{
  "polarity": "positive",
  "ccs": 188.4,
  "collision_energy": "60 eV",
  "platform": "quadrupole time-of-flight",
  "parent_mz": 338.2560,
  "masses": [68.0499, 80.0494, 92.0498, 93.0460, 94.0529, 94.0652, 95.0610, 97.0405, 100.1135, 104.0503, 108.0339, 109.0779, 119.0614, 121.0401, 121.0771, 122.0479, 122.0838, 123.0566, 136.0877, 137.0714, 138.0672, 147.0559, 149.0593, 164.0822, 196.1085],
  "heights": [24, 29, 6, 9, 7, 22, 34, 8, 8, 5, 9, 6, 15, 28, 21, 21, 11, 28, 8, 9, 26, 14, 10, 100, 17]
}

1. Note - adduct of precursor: [M+H]+
2. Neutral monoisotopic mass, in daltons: 337.2478
3. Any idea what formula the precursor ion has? C17H32N5O2+
4. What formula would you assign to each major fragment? 164.0822 C8H10N3O+, 95.0610 C5H7N2+, 80.0494 C5H6N+
5. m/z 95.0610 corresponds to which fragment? C5H7N2+
6. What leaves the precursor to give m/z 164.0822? C9H22N2O
7. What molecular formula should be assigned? C17H31N5O2
8. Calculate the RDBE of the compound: 5
9. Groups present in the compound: methoxy; tertiary amine; urea; piperazine; pyrazole
10. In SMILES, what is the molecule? COCCn1nc(C)c(NC(=O)N2CCN(C)CC2C(C)C)c1C
